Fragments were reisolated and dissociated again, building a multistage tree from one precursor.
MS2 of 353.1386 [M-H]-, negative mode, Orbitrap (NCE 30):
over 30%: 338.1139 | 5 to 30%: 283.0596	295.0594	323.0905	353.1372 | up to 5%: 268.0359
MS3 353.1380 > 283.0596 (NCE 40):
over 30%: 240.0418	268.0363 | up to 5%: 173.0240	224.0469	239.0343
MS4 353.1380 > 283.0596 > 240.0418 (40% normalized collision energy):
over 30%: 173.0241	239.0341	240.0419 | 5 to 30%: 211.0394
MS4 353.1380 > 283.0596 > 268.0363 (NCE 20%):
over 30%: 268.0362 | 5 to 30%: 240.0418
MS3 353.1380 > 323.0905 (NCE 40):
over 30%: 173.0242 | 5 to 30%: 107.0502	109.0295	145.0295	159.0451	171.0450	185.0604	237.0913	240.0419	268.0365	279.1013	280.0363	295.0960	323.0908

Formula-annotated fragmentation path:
C21H21O5- -(C5H10)-> C16H11O5- -(C2H3O)-> C14H8O4-
C21H21O5- -(C5H10)-> C16H11O5- -(CH3)-> C15H8O5-
C21H21O5- -(C2H6)-> C19H15O5-
Proposed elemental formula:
C21H22O5
Q: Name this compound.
Gancaonin I
Please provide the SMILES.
COc1cc2oc(-c3ccc(O)cc3O)cc2c(OC)c1CC=C(C)C
